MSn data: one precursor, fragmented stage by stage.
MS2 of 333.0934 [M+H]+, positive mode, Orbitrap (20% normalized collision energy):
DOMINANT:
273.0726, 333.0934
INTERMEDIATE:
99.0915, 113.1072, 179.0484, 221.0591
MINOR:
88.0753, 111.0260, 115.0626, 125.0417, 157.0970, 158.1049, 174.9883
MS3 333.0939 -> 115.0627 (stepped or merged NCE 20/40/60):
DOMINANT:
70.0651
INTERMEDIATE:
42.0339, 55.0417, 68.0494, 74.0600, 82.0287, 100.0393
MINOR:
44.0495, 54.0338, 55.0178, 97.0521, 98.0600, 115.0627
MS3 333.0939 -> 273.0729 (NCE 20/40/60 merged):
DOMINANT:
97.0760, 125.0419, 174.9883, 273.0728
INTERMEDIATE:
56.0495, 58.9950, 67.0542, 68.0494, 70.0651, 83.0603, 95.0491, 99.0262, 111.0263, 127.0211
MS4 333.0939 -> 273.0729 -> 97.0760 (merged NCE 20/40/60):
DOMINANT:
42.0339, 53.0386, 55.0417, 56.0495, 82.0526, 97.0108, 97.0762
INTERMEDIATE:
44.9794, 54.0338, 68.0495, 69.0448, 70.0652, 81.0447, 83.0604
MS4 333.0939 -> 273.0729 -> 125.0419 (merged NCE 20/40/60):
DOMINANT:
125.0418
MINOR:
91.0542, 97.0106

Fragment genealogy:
C13H21N2O4S2+ -(C8H12NO2S2)-> C5H9NO2+
C13H21N2O4S2+ -(C2H4O2)-> C11H17N2O2S2+ -(C6H8O2S2)-> C5H9N2+
Proposed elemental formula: C13H20N2O4S2. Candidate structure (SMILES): c1(S(=O)(=O)N2CCN(CCC(=O)O)CC2)sc(C)cc1C.
